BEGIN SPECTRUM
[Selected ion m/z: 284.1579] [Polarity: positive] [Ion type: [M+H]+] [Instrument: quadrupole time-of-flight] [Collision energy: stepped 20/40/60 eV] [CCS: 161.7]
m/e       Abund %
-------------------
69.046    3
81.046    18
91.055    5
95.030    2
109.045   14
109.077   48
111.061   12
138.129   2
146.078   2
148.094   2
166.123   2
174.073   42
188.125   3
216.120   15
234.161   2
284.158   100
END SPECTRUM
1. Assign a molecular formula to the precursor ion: C14H20F2N3O+
2. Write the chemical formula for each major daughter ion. 216.120 C11H16F2NO+, 174.073 C8H10F2NO+, 109.077 C6H9N2+
3. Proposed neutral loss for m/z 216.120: C3H4N2
4. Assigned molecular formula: C14H19F2N3O
5. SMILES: n1(C(CC)C(=O)N2CCC3(CC2)CC3(F)F)cccn1
